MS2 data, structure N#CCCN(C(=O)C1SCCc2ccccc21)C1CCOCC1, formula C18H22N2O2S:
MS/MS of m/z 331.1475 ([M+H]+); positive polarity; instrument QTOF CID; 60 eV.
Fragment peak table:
  91.0553:0.03
  115.0550:1.00
  134.0189:0.11
  149.0428:0.55
